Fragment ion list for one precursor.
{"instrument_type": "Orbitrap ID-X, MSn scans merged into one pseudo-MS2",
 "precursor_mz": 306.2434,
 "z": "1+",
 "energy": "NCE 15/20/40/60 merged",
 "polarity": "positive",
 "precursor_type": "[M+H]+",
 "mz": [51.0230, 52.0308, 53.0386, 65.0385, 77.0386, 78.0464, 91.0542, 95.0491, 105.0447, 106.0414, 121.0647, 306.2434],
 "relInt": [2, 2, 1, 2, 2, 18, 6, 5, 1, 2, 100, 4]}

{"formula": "C19H31NO2", "smiles": "COc1ccc(CNC2CC(C(C)C)OC(C(C)C)C2)cc1"}
